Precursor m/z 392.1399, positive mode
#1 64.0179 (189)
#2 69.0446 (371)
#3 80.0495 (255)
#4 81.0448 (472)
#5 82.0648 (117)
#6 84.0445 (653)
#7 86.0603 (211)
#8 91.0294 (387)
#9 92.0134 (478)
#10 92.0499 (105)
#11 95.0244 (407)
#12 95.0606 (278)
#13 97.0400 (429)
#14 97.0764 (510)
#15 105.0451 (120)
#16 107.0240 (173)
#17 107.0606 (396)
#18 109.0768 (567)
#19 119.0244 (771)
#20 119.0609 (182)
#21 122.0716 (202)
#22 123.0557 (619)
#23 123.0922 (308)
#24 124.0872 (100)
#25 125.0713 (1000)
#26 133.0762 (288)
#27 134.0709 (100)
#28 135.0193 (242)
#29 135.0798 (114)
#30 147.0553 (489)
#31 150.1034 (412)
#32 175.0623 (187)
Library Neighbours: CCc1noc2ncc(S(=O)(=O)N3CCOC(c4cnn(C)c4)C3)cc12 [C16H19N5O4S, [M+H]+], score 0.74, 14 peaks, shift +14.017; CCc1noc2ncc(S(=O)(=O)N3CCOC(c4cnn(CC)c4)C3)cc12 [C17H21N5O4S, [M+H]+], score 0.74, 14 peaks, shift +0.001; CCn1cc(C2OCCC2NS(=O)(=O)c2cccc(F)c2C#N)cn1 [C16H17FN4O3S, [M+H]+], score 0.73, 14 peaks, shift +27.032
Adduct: [M+H]+
Neutral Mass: 391.1314
Candidate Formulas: C22H18FN3O3 (-1.5 ppm), C17H21N5O4S (+3.1 ppm), C17H22ClN7S (-5.0 ppm), C13H23FN7O2PS (-7.5 ppm); 126 CHNOPSFCl formulas within 10 ppm
Formula: C17H21N5O4S
Fragments: 125.0713 C6H9N2O+, 123.0557 C6H7N2O+, 119.0244 C6H3N2O+, 109.0768 C6H9N2+, 84.0445 C4H6NO+
Smiles: S(=O)(=O)(NC1CCOC1c1cnn(CC)c1)c1cnc2onc(CC)c2c1
Name: 3-ethyl-N-[(2R,3S)-2-(1-ethyl-1H-pyrazol-4-yl)oxolan-3-yl]-[1,2]oxazolo[5,4-b]pyridine-5-sulfonamide
Instrument: Bruker timsTOF Pro 2
Collision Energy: 60 eV
Ccs: 196.8
